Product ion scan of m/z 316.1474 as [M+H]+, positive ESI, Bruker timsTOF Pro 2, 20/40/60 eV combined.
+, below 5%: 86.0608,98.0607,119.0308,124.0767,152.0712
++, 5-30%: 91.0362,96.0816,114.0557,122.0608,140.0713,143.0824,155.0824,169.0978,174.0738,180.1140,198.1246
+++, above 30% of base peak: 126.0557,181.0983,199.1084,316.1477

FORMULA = C14H19F2N3O3
GROUPS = amide, lactam
SMILES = CNC(=O)C1CC(=O)N(C2CN(C(=O)C3CC(F)(F)C3)C2)C1
